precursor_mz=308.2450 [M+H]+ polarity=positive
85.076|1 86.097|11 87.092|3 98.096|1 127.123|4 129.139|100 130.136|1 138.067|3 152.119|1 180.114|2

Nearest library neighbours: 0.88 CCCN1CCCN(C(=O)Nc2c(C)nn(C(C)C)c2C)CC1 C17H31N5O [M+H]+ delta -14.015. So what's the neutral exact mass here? 307.2372. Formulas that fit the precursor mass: C16H29N5O (+1.7 ppm), C14H34N3O2P (-3.7 ppm), C15H33NO5 (+6.0 ppm); 6 CHNOPSFCl formulas within 10 ppm. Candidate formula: C16H29N5O. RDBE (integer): 5. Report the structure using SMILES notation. CCCN1CCN(C(=O)Nc2c(C)nn(C(C)C)c2C)CC1. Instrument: Bruker timsTOF Pro 2. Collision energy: 20/40/60 eV combined. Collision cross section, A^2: 180.9.
